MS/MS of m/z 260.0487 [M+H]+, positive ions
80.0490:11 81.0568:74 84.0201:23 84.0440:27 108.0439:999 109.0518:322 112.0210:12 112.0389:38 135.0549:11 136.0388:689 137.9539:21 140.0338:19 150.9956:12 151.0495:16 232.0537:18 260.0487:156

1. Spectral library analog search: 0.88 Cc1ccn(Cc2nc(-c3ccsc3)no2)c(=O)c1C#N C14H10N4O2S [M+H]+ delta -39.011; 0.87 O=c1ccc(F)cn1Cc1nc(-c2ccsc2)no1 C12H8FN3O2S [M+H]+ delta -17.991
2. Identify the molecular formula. C12H9N3O2S
3. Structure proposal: c1cc(-c2nc(-c3ccsc3)no2)n(C)c(=O)c1
4. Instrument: Orbitrap ID-X
5. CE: NCE 30%
